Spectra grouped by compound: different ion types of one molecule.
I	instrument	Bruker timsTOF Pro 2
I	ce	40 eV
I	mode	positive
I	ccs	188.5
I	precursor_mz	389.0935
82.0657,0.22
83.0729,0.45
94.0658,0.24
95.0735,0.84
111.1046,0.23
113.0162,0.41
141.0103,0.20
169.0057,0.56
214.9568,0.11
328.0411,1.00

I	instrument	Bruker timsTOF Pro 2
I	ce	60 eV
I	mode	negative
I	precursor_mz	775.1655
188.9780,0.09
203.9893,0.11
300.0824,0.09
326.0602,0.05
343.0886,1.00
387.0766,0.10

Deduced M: 388.0862 from 389.0935 as [M+H]+, 388.0864 from 775.1655 as [2M-H]-.
{"formula": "C16H21ClN2O5S", "fragments": "from the [M+H]+ precursor, 328.0411 C14H15ClNO4S+, 169.0057 C8H6ClO2+, 95.0735 C6H9N+, 94.0658 C6H8N+, 83.0729 C5H9N+", "smiles": "C(N)(=O)CC1CCCN(S(=O)(=O)c2cc(Cl)cc(C(=O)O)c2C)CC1"}
